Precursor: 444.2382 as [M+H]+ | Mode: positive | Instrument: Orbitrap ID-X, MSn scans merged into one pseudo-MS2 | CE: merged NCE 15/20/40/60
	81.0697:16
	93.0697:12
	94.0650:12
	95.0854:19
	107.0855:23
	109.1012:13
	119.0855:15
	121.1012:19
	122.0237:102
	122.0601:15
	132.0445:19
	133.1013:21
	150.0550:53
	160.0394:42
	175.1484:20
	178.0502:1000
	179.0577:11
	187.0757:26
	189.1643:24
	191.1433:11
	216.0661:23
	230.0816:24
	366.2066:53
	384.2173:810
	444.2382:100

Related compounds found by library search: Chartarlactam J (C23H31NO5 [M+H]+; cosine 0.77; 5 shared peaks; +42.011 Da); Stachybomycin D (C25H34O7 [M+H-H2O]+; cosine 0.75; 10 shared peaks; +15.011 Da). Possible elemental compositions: C25H33NO6 (+0.3 ppm), C13H31ClF5N9 (-0.4 ppm), C17H37N3O8S (+1.8 ppm), C19H34N5O5P (+2.6 ppm), C18H38FN3O4S2 (+4.8 ppm); 48 CHNOPSFCl formulas within 5 ppm. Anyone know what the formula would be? C25H33NO6. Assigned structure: C1(O)C(OC(C)=O)CC2(C)C(CCC(C)C23Cc2c(O)cc4c(c2O3)CNC4=O)C1(C)C. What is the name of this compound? Stachyin A.
